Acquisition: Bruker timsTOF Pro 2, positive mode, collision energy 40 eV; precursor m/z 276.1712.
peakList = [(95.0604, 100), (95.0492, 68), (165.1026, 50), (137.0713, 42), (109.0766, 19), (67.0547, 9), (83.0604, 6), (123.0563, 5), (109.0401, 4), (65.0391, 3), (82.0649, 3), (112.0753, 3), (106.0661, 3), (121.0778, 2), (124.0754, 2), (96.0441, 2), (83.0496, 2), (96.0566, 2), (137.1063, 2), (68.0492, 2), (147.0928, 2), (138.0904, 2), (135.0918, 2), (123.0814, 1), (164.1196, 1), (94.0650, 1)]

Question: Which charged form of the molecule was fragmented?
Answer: [M+H]+
Question: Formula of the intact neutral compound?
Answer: C15H21N3O2
Question: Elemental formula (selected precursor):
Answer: C15H22N3O2+
Question: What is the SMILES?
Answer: Cn1cc(C2OCCCC2NC(=O)C2=CCCC2)cn1
